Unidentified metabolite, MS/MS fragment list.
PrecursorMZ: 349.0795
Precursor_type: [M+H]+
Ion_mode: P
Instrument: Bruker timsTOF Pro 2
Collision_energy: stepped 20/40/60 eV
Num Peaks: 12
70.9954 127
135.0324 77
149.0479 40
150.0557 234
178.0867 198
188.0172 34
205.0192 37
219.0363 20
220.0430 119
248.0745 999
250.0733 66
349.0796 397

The [M+H]+ assignment implies a neutral mass of 349.0795 - 1.0073 = 348.0722 Da.
Accurate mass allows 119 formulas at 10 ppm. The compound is C15H16N4O2S2 (+2.2 ppm, 10 rings plus double bonds).
Which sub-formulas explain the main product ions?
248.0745 C13H14NO2S+, loss of C2H3N3S
220.0430 C11H10NO2S+, loss of C4H7N3S
188.0172 C10H6NOS+, loss of C5H11N3OS
Our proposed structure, CCOc1ccc(-c2nc(CSc3nnc[nH]3)cs2)cc1OC, matches the formula C15H16N4O2S2.
